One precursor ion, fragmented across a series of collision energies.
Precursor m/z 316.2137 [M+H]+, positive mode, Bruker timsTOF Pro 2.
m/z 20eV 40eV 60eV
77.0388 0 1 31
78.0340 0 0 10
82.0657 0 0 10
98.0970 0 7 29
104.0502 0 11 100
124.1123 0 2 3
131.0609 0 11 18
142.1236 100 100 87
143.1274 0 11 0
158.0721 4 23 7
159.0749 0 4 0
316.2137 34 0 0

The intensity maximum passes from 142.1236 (C8H16NO+) at low energy to 104.0502 (C7H6N+) at high energy.
Assign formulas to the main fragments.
158.0721 C9H8N3+; 142.1236 C8H16NO+; 104.0502 C7H6N+; 98.0970 C6H12N+; 77.0388 C6H5+
Deduce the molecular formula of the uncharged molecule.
C17H25N5O
Which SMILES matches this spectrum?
OCCN1CCC(CNCc2ccc(-n3cncn3)cc2)CC1
